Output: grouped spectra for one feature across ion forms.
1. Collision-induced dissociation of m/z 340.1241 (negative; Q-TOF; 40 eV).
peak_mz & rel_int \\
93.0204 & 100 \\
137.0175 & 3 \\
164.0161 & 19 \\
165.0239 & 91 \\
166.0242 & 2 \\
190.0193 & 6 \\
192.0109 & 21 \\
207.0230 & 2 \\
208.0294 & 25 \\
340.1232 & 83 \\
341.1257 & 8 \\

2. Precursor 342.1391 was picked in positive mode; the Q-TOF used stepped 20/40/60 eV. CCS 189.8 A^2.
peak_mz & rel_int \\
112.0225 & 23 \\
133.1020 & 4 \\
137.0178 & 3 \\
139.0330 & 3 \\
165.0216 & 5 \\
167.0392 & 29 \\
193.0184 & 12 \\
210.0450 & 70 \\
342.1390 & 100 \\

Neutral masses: 341.1314 from 340.1241 as [M-H]-; 341.1318 from 342.1391 as [M+H]+.
{"formula": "C17H19N5OS", "fragments": "from the [M+H]+ precursor, 210.0450 C7H8N5OS+, 193.0184 C7H5N4OS+, 167.0392 C6H7N4S+, 133.1020 C10H13+", "smiles": "Cc1ccc(C)c(C(C)NC(=O)c2sc(-c3nnc[nH]3)nc2C)c1", "name": "N-[1-(2,5-dimethylphenyl)ethyl]-4-methyl-2-(4H-1,2,4-triazol-3-yl)-1,3-thiazole-5-carboxamide"}
